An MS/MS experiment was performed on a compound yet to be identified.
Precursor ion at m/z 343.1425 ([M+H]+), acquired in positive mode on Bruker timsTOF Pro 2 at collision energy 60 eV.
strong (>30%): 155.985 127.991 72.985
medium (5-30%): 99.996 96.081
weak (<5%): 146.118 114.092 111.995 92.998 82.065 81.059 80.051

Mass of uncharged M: 342.1346
Ion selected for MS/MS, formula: C16H24ClN2O4+
Top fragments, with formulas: 155.985 C6H3ClNO2+, 127.991 C5H3ClNO+, 99.996 C4H3ClN+, 96.081 C6H10N+
What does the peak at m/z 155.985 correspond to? C6H3ClNO2+
Which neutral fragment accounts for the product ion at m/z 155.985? C10H21NO2
Molecular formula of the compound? C16H23ClN2O4
DBE: 6
Which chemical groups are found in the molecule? amide; alcohol; methoxy; pyridine; pyrrolidine; aryl chloride
Which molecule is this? {1-[5-chloro-6-(propan-2-yloxy)pyridine-3-carbonyl]-3-(methoxymethyl)pyrrolidin-3-yl}methanol
Deduced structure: COCC1(CO)CCN(C(=O)c2cnc(OC(C)C)c(Cl)c2)C1
